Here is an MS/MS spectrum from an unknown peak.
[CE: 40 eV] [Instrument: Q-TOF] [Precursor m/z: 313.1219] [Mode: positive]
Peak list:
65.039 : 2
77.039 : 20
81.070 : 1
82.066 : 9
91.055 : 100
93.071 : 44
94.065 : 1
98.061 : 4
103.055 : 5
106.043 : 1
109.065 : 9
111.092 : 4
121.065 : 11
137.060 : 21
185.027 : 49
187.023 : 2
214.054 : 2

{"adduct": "[M+H]+", "precursor_ion": "C14H21N2O4S+", "formula": "C14H20N2O4S", "groups": "amide, methoxy, sulfonamide, benzene ring, piperidine", "smiles": "COc1ccc(C)cc1S(=O)(=O)N1CCC(C(N)=O)CC1"}
